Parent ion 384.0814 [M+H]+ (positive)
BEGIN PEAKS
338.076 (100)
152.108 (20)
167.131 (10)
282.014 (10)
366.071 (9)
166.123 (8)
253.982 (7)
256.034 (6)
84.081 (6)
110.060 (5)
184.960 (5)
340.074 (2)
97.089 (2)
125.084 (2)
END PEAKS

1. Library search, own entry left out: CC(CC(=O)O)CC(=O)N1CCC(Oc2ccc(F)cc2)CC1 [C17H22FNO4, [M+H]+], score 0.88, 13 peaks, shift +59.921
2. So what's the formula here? C17H22BrNO4
3. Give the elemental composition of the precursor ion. C17H23BrNO4+
4. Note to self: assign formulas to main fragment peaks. 366.071 C17H21BrNO3+; 338.076 C16H21BrNO2+; 282.014 C12H13BrNO2+; 256.034 C11H15BrNO+; 253.982 C10H9BrNO2+; 167.131 C10H17NO+; 166.123 C10H16NO+; 152.108 C9H14NO+
5. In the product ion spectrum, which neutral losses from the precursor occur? H2O (water) to 366.071, CH2O2 (formic acid (or H2O + CO)) to 338.076
6. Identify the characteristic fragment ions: 84.081 = tetrahydropyridinium (piperidine type)
7. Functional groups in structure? carboxylic acid, amide, benzene ring, piperidine, aryl bromide
8. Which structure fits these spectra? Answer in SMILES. CC(CC(=O)O)CC(=O)N1CCC(Oc2cccc(Br)c2)CC1
9. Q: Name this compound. 5-[4-(3-bromophenoxy)piperidin-1-yl]-3-methyl-5-oxopentanoic acid
10. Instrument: Bruker timsTOF Pro 2
11. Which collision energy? 40 eV
12. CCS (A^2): 185.8
